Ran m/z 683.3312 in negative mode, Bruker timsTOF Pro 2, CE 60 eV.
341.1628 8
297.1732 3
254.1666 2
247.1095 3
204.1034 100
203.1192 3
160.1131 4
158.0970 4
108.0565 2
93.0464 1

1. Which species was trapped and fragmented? [2M-H]-
2. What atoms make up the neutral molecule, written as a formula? C18H22N4O3
3. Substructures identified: carboxylic acid, urea, benzene ring, piperidine, pyrazole
4. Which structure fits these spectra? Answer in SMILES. Cc1n[nH]cc1CNC(=O)N1CCC(c2ccccc2C(=O)O)CC1
5. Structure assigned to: 2-(1-{[(3-methyl-1H-pyrazol-4-yl)methyl]carbamoyl}piperidin-4-yl)benzoic acid
